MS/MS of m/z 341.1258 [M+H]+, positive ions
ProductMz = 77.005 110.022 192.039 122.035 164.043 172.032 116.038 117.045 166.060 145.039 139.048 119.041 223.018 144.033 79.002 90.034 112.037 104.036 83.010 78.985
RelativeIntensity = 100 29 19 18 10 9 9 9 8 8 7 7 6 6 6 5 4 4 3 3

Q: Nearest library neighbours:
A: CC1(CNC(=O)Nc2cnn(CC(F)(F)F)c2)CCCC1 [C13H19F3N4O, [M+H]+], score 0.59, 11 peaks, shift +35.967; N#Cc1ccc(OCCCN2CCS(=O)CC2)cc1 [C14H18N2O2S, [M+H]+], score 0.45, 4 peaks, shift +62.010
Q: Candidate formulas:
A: C11H22Cl2N6O2 (+1.2 ppm), C12H19F3N4O2S (+1.3 ppm), C11H21ClF4N2O3 (+2.5 ppm), C12H16F4N4O3 (+7.9 ppm); 73 CHNOPSFCl formulas within 10 ppm
Q: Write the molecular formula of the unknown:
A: C12H19F3N4O2S
Q: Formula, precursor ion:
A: C12H20F3N4O2S+
Q: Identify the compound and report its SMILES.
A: CC(C)(C)S(=O)CCNC(=O)Nc1cnn(CC(F)(F)F)c1
Q: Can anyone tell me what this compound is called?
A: 3-[2-(2-methylpropane-2-sulfinyl)ethyl]-1-[1-(2,2,2-trifluoroethyl)-1H-pyrazol-4-yl]urea
Q: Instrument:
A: Bruker timsTOF Pro 2
Q: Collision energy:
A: 60 eV
Q: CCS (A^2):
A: 176.3
